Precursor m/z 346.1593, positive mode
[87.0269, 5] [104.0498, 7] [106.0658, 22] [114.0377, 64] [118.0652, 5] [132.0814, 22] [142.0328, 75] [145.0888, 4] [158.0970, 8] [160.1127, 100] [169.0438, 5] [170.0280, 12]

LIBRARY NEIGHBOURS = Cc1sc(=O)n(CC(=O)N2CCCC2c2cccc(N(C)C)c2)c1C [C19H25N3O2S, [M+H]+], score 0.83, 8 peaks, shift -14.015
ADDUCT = [M+H]+
CANDIDATE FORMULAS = C13H26F3N3S2 (0.0 ppm), C12H29Cl2N5S (-0.1 ppm), C18H23N3O2S (+2.7 ppm), C17H25ClFNO3 (+3.8 ppm); 59 CHNOPSFCl formulas within 10 ppm
FORMULA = C18H23N3O2S
SMILES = Cc1sc(=O)n(CC(=O)NC2CCN(c3ccccc3)CC2)c1C
INSTRUMENT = Bruker timsTOF Pro 2
COLLISION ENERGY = 40 eV
CCS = 181.3
